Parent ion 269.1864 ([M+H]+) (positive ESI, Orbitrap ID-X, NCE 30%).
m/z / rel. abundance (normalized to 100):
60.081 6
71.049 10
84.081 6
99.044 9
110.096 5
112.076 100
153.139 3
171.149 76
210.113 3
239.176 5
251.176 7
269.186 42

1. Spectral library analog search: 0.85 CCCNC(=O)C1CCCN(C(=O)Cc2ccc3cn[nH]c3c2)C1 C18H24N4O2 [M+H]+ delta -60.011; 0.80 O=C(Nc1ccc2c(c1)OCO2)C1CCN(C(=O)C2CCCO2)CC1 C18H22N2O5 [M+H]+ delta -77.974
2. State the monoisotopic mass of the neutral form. 268.1787
3. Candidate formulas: C7H24N8OS (-1.0 ppm), C14H24N2O3 (+1.6 ppm), C12H26F2N2S (+2.4 ppm), C11H25FN2O4 (-2.7 ppm), C9H25ClN6O (+4.8 ppm)
4. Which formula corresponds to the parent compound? C14H24N2O3
5. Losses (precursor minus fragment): H2O (water) to 251.176
6. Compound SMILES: CCCNC(=O)C1CCN(C(=O)C2CCOC2)CC1
